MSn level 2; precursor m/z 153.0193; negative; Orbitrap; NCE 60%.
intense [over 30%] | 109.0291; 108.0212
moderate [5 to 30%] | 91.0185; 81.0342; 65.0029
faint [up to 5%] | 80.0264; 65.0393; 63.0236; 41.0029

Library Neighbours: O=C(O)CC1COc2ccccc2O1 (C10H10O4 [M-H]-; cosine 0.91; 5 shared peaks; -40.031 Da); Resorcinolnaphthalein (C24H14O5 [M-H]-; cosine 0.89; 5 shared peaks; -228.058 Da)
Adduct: [M-H]-
Formula: C7H6O4
Fragments: 109.0291 C6H5O2-, 108.0212 C6H4O2-, 91.0185 C6H3O-
Class: Benzoic acids and derivatives
Smiles: C(=O)(O)c1cccc(O)c1O
Name: 2,3-Dihydroxybenzoic acid
